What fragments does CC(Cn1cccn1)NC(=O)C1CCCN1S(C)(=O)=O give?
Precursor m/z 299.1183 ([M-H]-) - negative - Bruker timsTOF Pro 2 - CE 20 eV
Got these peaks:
221.141 100 C11H17N4O-
78.987 50 CH3O2S-
299.119 24 C12H19N4O3S-
67.030 2 C3H3N2-
Collision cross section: 166.1
